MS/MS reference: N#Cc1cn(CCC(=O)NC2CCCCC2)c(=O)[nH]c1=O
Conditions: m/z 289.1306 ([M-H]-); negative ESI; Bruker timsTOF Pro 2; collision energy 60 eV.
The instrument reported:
high (>30%) | 93.046, 94.030, 121.040
mid (5-30%) | 66.011, 90.010, 120.056, 136.014, 202.133
low (<5%) | 76.019, 93.010, 95.025, 177.101
CCS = 171.5
